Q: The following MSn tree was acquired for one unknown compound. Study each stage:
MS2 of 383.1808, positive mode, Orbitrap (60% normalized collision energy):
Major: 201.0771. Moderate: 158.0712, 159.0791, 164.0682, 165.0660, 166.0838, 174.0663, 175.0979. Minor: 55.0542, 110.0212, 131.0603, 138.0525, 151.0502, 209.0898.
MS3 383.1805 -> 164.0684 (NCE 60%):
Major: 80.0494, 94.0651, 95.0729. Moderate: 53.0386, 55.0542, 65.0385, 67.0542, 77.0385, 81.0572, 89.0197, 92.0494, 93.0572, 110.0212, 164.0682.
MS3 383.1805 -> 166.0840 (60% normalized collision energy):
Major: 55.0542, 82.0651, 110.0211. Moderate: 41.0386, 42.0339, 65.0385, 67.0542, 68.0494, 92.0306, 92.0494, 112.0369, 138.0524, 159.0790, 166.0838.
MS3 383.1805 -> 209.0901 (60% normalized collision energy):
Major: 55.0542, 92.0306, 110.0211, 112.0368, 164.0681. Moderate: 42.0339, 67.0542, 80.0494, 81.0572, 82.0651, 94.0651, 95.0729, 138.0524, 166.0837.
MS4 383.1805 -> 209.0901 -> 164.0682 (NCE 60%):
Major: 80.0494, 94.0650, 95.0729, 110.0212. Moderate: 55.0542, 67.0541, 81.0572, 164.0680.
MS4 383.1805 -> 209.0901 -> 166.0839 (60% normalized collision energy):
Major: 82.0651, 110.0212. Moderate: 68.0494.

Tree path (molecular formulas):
C17H22F3N6O+ -(C10H13N5O)-> C7H9F3N+
C17H22F3N6O+ -(C10H11N5O)-> C7H11F3N+
C17H22F3N6O+ -(C9H10N4)-> C8H12F3N2O+ -(CH3NO)-> C7H9F3N+
C17H22F3N6O+ -(C9H10N4)-> C8H12F3N2O+ -(CHNO)-> C7H11F3N+
Adduct	[M+H]+
Formula	C17H21F3N6O
Smiles	O=C(NCc1ccnc(-n2ccnc2)c1)NCC1CCN(CC(F)(F)F)C1
